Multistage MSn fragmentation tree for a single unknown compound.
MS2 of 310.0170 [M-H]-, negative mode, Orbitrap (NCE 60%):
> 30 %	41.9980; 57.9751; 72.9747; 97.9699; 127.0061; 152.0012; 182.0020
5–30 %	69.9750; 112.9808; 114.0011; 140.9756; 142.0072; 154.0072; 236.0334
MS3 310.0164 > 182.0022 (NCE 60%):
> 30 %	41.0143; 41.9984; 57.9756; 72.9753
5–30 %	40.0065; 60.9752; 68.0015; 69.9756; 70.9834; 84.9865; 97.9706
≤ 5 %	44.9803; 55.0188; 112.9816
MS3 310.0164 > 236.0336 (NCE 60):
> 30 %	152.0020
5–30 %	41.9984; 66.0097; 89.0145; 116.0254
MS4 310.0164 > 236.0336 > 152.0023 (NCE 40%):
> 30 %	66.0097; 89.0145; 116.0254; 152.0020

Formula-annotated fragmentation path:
C11H9ClN5O2S- -(C5H5ClN2)-> C6H4N3O2S-
1. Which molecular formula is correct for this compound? C11H10ClN5O2S
2. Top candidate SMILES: Cc1n[nH]c(SCC(=O)Nc2ccc(Cl)cn2)nc1=O
